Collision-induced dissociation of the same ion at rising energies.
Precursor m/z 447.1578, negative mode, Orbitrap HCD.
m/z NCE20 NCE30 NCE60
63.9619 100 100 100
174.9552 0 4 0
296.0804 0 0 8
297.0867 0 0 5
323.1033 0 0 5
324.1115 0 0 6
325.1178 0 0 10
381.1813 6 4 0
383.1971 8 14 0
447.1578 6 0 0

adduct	[M-H]-
fragments	383.1971 C22H27N2O4-, 63.9619 O2S-
formula	C22H28N2O6S
smiles	CCOc1cc(C(=O)Nc2ccc(N3CCCS3(=O)=O)cc2)cc(OCC)c1OCC
